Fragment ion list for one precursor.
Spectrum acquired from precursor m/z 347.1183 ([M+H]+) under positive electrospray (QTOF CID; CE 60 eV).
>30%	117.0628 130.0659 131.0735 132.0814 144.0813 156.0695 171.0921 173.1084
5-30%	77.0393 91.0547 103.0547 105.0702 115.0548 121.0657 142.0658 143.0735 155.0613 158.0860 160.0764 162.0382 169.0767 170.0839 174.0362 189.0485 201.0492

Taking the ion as [M+H]+, the neutral mass is 347.1183 - 1.0073 = 346.1110 Da.
Against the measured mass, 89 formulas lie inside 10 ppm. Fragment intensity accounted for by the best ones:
C11H13F3N8O2 -1.0 ppm, 100%
C14H12F2N8O +2.3 ppm, 99%
C16H18N4O3S +3.1 ppm, 99%
C14H15FN8S -4.1 ppm, 99%
Fragment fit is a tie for C16H18N4O3S and C11H13F3N8O2. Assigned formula C16H18N4O3S (+3.1 ppm, RDBE 10).
Annotated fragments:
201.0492 C11H9N2S+, loss of C5H10N2O3
189.0485 C10H9N2S+, loss of C6H10N2O3
173.1084 C11H13N2+, loss of C5H6N2O3S
171.0921 C11H11N2+, loss of C5H8N2O3S
169.0767 C11H9N2+, loss of C5H10N2O3S
105.0702 C8H9+, loss of C8H10N4O3S
103.0547 C8H7+, loss of C8H12N4O3S
91.0547 C7H7+, loss of C9H12N4O3S
77.0393 C6H5+, loss of C10H14N4O3S; phenyl
Identity: 3-({[1-(2,4-dimethylphenyl)-1H-imidazol-2-yl]sulfonyl}methyl)-5-ethyl-1,2,4-oxadiazole, C16H18N4O3S, structure CCc1nc(CS(=O)(=O)c2nccn2-c2ccc(C)cc2C)no1.
